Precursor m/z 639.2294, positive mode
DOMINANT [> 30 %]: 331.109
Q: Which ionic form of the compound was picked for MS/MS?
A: [2M+Na]+
Q: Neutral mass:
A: 308.1195
Q: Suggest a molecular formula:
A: C15H20N2O3S
Q: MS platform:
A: Bruker timsTOF Pro 2
Q: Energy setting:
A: 20 eV
Q: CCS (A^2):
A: 242.4
